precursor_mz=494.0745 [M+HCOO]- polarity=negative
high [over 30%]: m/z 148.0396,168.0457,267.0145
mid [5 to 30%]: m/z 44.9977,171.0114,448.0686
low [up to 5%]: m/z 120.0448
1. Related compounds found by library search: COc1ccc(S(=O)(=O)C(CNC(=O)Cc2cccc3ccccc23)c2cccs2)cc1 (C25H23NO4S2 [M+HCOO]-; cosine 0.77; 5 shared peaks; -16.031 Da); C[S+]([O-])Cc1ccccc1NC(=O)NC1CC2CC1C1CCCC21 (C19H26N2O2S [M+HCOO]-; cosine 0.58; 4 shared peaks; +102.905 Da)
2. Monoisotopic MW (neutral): 449.0767
3. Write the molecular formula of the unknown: C21H20FNO5S2
4. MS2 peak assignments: 448.0686 C21H19FNO5S2-; 267.0145 C12H11O3S2-; 171.0114 C7H7O3S-; 120.0448 C7H6NO-
5. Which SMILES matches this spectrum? COc1ccc(S(=O)(=O)C(CNC(=O)COc2ccccc2F)c2cccs2)cc1
6. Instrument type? Orbitrap ID-X
7. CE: NCE 15
